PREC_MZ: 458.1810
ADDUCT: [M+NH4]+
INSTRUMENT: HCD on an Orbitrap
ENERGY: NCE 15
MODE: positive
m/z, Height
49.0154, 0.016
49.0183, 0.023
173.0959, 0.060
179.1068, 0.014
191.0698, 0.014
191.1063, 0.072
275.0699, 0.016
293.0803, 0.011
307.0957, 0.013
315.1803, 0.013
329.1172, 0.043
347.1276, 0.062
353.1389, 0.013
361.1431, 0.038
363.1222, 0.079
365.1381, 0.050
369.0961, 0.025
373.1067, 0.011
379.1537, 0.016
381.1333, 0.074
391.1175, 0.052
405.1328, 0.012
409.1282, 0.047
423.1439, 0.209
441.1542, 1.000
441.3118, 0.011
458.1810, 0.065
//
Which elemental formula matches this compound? C24H24O8. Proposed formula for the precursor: C24H28NO8+. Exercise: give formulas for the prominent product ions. 441.1542 C24H25O8+, 423.1439 C24H23O7+, 381.1333 C22H21O6+, 363.1222 C22H19O5+, 191.1063 C12H15O2+.
